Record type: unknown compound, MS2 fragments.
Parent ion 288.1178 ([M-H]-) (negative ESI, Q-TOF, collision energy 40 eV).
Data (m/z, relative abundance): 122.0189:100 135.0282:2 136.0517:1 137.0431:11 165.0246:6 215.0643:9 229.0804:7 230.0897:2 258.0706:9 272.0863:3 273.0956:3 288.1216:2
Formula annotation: C15H19N3OS
SMILES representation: CSc1ccc(C)c(C(=O)Nc2c(C)c(C)nn2C)c1
